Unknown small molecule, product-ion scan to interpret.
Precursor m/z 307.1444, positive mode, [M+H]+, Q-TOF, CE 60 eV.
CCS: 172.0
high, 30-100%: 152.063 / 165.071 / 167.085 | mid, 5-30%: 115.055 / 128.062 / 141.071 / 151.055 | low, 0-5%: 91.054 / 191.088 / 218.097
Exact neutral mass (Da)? 306.1368
Parent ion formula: C19H19N2O2+
Fragmentation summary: 167.085 C13H11+, 165.071 C13H9+, 115.055 C9H7+
The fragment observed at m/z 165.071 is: C13H9+
Mass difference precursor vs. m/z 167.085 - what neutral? C6H8N2O2
Assigned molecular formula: C19H18N2O2
What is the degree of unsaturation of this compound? 12
Key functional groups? amide; benzene ring
Give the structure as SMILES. c1cccc(C(CC(=O)Nc2cnoc2C)c2ccccc2)c1
